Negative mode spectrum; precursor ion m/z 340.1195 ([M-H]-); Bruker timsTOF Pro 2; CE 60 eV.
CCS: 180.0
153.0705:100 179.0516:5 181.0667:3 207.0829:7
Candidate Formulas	C10H21F2N7S2 (0.0 ppm), C19H19NO5 (+1.3 ppm), C18H20N3O2P (-7.4 ppm); 61 CHNOPSFCl formulas within 10 ppm
Formula	C19H19NO5
Rdbe	11
Smiles	O=C(O)c1ccccc1-c1ccccc1C(=O)NCC1COCCO1
